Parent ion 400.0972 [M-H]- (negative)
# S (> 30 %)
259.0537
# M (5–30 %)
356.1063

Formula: C19H19N3O5S
Neutral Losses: CO2 (carbon dioxide) to 356.1063
Class: Carboxylic acids and derivatives / Amino acids, peptides, and analogues
Groups: carboxylic acid, amide, lactam, thioether, benzene ring
Smiles: Cc1onc(-c2ccccc2)c1C(=O)NC1C(=O)N2C1SC(C)(C)C2C(=O)O
Name: oxacillin
Instrument: Orbitrap ID-X
Collision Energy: NCE 15%
